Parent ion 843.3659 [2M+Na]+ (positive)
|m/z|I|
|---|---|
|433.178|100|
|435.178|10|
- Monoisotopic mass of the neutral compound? 410.1875
- Chemical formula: C20H30N2O5S
- Which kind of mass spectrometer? Bruker timsTOF Pro 2
- Collision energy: 40 eV
- Collision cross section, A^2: 283.6
